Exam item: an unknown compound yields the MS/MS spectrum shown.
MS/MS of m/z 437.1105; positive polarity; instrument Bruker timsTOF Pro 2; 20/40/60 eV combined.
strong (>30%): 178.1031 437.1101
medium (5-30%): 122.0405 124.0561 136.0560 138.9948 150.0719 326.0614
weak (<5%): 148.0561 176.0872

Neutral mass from [M+H]+: 437.1105 - 1.0073 = 436.1032 Da.
Of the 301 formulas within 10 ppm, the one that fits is C21H22ClFN2O3S (+2.0 ppm, RDBE 11).
What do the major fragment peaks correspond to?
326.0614 C15H17ClNO3S+, loss of C6H6FN
178.1031 C11H13FN+, loss of C10H10ClNO3S
150.0719 C9H9FN+, loss of C12H14ClNO3S
124.0561 C7H7FN+, loss of C14H16ClNO3S
122.0405 C7H5FN+, loss of C14H18ClNO3S
Substructures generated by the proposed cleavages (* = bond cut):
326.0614 *CCCC(C*)NC(=O)C1(S(=O)(=O)c2ccc(Cl)cc2)CC1
178.1031 *C1CCCN(c2ccccc2F)C1
Assigned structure O=C(NC1CCCN(c2ccccc2F)C1)C1(S(=O)(=O)c2ccc(Cl)cc2)CC1; molecular formula C21H22ClFN2O3S.
